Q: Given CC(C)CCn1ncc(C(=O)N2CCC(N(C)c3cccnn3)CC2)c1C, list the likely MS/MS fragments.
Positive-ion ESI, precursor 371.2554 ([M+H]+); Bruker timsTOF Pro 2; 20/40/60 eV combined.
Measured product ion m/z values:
109.0405 (59%) | 179.1187 (100%) | 219.1246 (6%) | 371.2562 (26%)
Collision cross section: 199.5
